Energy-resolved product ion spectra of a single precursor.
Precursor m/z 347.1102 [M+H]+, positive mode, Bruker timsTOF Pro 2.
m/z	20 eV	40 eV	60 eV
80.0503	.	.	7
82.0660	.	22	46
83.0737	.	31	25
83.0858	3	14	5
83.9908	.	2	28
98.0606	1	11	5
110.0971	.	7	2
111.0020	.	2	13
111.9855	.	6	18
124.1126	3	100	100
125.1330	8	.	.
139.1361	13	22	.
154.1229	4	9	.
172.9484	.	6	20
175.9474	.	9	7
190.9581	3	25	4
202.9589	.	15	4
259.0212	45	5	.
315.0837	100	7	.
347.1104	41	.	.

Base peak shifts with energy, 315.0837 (C13H19N2O3S2+) first, then 124.1126 (C8H14N+) at the top of the ramp.
Fragments: 315.0837 C13H19N2O3S2+, 259.0212 C9H11N2O3S2+, 202.9589 C5H3N2O3S2+, 190.9581 C4H3N2O3S2+, 172.9484 C4HN2O2S2+, 139.1361 C9H17N+, 124.1126 C8H14N+, 111.9855 C4H2NOS+
Formula: C14H22N2O4S2
Smiles: COC(=O)c1ncsc1S(=O)(=O)N1CCCC(C(C)(C)C)C1
Name: methyl 5-[(3-tert-butylpiperidin-1-yl)sulfonyl]-1,3-thiazole-4-carboxylate
